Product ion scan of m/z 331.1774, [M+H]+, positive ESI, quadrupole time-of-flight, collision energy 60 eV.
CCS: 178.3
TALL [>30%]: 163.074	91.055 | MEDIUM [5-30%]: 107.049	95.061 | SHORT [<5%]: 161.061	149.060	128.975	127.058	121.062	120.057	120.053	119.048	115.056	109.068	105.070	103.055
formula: C17H22N4O3
fragments: 163.074 C10H11O2+; 107.049 C7H7O+; 103.055 C8H7+; 95.061 C5H7N2+; 91.055 C7H7+
diagnostic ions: 91.055 = benzyl/tropylium
groups: urea, benzene ring, pyrazole
smiles: CC(NC(=O)N(C)Cc1cnn(C)c1)c1ccc2c(c1)OCCO2
